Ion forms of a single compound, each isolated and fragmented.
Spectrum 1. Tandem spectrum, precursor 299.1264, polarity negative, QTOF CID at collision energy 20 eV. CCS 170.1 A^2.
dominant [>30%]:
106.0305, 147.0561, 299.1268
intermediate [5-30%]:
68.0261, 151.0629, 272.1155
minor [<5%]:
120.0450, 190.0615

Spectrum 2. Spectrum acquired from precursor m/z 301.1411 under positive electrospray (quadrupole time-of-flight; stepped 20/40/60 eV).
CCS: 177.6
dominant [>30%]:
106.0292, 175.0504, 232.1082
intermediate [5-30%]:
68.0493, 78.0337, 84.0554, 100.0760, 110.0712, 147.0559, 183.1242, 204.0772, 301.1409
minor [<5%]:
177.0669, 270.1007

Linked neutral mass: 300.1337 from 299.1264 as [M-H]-; 300.1338 from 301.1411 as [M+H]+
formula: C14H16N6O2
fragments: from the [M-H]- precursor, 151.0629 C6H7N4O-, 147.0561 C8H7N2O-, 68.0261 C2H2N3-
smiles: Cc1cc(C(=O)NCCCn2cncn2)c2c(C)noc2n1
